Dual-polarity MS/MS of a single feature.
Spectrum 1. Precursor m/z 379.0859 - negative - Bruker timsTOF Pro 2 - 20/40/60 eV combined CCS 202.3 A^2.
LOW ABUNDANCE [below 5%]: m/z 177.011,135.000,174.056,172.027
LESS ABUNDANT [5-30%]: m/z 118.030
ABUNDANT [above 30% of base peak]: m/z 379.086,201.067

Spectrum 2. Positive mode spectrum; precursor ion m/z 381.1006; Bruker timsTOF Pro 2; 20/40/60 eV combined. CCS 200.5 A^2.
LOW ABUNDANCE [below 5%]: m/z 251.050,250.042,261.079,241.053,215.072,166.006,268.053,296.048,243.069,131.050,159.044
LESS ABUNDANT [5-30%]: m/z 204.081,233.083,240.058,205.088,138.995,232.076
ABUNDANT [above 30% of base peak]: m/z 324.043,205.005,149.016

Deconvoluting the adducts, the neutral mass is 380.0932 from 379.0859 as [M-H]-; 380.0933 from 381.1006 as [M+H]+.
Formula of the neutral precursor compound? C21H17ClN2O3. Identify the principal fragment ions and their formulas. from the [M+H]+ precursor, 324.043 C18H11ClNO3+; 250.042 C16H9ClN+; 232.076 C16H10NO+; 205.005 C11H6ClO2+; 149.016 C9H6Cl+. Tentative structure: O=C(NC1CC1)c1cccc(NC(=O)c2ccc(-c3ccccc3Cl)o2)c1.
